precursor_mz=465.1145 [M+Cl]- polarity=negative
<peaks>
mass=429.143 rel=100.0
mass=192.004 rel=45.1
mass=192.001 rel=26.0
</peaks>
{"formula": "C20H25ClF2N2O4", "smiles": "O=C(CC1(CC(=O)N2CCOCC2)CCCC1)Nc1ccc(OC(F)F)c(Cl)c1", "name": "N-[3-chloro-4-(difluoromethoxy)phenyl]-2-{1-[2-(morpholin-4-yl)-2-oxoethyl]cyclopentyl}acetamide", "instrument": "Bruker timsTOF Pro 2", "collision_energy": "20/40/60 eV combined", "ccs": "206.4"}
